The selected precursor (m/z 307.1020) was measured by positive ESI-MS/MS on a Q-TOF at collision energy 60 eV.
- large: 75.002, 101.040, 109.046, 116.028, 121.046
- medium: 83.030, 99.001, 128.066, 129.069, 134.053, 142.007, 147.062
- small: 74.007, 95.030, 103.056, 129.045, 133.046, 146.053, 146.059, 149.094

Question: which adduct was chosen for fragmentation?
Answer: [M+H]+
Question: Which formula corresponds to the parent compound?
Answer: C14H15FN4OS
Question: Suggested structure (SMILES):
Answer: Cc1nnc(NC(=O)NC2(c3ccc(F)cc3)CCC2)s1
